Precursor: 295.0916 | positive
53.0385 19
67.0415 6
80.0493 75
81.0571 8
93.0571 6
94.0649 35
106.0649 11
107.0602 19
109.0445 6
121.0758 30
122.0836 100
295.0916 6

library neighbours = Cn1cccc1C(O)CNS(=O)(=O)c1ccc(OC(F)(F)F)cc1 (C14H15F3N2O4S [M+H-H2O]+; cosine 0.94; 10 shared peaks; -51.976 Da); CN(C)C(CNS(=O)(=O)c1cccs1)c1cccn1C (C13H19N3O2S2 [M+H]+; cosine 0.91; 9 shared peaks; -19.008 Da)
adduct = [M+H-H2O]+
formula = C14H17FN2O3S
fragments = 122.0836 C7H10N2+, 121.0758 C7H9N2+, 107.0602 C6H7N2+, 94.0649 C6H8N+, 80.0493 C5H6N+
smiles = Cc1cc(F)ccc1S(=O)(=O)NCC(O)c1cccn1C
instrument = Orbitrap ID-X, MSn scans merged into one pseudo-MS2
collision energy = stepped or merged NCE 15/20/40/60
